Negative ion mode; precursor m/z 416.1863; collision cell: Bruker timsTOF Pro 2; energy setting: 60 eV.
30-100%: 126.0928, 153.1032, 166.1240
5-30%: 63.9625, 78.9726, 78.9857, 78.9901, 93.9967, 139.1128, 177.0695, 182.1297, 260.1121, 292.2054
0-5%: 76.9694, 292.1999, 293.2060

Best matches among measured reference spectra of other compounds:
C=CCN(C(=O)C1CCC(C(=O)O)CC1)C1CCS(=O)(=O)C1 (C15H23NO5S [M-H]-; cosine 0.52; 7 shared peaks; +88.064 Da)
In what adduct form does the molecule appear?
[M+HCOO]-
What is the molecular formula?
C17H29N3O4S
Formula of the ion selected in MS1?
C18H30N3O6S-
Q: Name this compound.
1-cyclohexanecarbonyl-N-[(1-methanesulfonylpyrrolidin-3-yl)methyl]azetidine-3-carboxamide
Structure, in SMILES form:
C1CC(CNC(=O)C2CN(C(=O)C3CCCCC3)C2)CN1S(C)(=O)=O
